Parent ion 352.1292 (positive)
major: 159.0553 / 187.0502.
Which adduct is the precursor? [M+H]+
Based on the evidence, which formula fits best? C19H17N3O4
PRECURSOR_FORMULA: C19H18N3O4+
What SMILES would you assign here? O=C(Cn1ncc2ccccc2c1=O)NC(Cc1ccccc1)C(=O)O
Instrument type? Orbitrap ID-X
CE: NCE 20%
